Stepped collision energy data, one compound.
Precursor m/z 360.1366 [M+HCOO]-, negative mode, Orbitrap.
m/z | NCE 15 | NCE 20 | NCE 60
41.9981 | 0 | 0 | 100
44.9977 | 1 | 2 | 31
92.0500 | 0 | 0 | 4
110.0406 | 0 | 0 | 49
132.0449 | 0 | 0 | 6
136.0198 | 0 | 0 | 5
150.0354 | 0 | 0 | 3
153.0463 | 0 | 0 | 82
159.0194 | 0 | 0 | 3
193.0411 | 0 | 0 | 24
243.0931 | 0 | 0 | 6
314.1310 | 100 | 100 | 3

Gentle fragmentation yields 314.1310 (C17H17FN3O2-) as the main ion, while stronger fragmentation makes 41.9981 (CNO-) the main ion.
FRAGMENTS: 314.1310 C17H17FN3O2-; 110.0406 C6H5FN-; 41.9981 CNO-
FORMULA: C17H18FN3O2
SMILES: CCN(CC(=O)Nc1ccc(F)c(C(N)=O)c1)c1ccccc1
